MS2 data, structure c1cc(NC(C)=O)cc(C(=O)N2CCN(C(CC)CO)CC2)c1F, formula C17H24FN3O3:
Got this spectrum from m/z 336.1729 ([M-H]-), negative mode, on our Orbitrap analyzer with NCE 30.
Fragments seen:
#	m/z	height	Ion
1	294.1617	100	C15H21FN3O2-
2	274.1554	74	C15H20N3O2-
3	336.1721	66	C17H23FN3O3-
4	110.0406	34	C6H5FN-
5	152.0510	33
6	41.9981	26	CNO-
7	153.0462	11
8	41.0028	5	C2HO-
